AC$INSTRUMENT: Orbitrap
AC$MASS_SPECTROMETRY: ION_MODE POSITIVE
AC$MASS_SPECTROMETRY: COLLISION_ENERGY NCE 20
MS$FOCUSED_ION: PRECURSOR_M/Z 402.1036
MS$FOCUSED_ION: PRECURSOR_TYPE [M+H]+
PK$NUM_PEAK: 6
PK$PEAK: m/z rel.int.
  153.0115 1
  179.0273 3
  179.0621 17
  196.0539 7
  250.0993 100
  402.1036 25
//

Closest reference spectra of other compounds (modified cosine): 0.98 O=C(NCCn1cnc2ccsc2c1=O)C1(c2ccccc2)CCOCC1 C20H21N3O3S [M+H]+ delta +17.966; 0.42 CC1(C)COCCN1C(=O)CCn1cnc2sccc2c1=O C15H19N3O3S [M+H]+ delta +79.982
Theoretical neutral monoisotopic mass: 401.0965
Q: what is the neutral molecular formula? C20H20ClN3O2S
Peak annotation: 250.0993 C14H17ClNO+; 196.0539 C8H10N3OS+; 179.0621 C11H12Cl+
Substructures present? amide; benzene ring; thiophene; pyrimidine; aryl chloride
Structure, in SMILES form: O=C(NCCn1cnc2ccsc2c1=O)C1(c2ccc(Cl)cc2)CCCC1
